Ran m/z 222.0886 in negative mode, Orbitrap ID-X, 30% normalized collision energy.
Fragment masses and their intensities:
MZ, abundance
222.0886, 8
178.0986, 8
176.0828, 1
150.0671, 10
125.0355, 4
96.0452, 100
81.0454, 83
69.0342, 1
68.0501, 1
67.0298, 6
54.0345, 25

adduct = [M-H]-
formula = C10H13N3O3
smiles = C1CCN(C(=O)c2ccnn2C)C1C(=O)O
